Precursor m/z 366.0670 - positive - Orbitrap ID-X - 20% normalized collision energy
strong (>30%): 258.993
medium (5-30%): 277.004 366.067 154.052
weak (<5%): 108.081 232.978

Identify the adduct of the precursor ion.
[M+H]+
Monoisotopic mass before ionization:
365.0601
Provide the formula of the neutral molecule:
C16H16ClN3O3S
Annotation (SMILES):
c1(N2C(=O)c3cc(S(N)(=O)=O)c(Cl)cc3NC2C)ccccc1C
Name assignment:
BIDD:GT0410
